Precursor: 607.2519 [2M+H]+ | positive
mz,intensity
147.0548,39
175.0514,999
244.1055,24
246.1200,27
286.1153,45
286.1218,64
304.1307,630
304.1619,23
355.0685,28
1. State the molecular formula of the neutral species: C15H17N3O4
2. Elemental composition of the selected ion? C30H35N6O8+
3. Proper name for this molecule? 2-[1-(3-methyl-2-oxo-2,3-dihydro-1H-1,3-benzodiazole-5-carbonyl)pyrrolidin-2-yl]acetic acid
4. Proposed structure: Cn1c(=O)[nH]c2ccc(C(=O)N3CCCC3CC(=O)O)cc21
5. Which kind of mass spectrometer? Bruker timsTOF Pro 2
6. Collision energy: 40 eV
7. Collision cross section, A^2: 286.4
